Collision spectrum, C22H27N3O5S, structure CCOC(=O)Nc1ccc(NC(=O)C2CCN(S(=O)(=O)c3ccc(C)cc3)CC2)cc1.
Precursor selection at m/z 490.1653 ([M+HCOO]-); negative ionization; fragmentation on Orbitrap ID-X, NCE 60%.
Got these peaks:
# S (30-100%)
170.0275 [C7H8NO2S-]
# M (5-30%)
106.0658 [C7H8N-]; 133.0403 [C7H5N2O-]; 155.0167 [C7H7O2S-]
# W (0-5%)
44.9977 [CHO2-]; 63.9620 [O2S-]; 79.9807 [H2NO2S-]; 106.0532 [C6H6N2-]; 179.0821 [C9H11N2O2-]
